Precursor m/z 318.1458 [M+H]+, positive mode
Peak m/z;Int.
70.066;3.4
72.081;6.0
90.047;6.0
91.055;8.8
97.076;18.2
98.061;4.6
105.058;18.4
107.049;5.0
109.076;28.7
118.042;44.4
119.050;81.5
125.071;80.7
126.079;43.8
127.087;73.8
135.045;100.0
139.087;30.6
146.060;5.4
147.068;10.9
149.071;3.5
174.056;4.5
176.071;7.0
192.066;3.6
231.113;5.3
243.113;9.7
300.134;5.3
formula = C16H19N3O4
fragments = 135.045 C8H7O2+; 127.087 C6H11N2O+; 125.071 C6H9N2O+; 119.050 C8H7O+; 118.042 C6H4N3+
name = 3-({2-[(1,3,5-trimethyl-1H-pyrazol-4-yl)oxy]acetamido}methyl)benzoic acid
smiles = Cc1nn(C)c(C)c1OCC(=O)NCc1cccc(C(=O)O)c1
instrument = Bruker timsTOF Pro 2
collision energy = 40 eV
ccs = 164.2
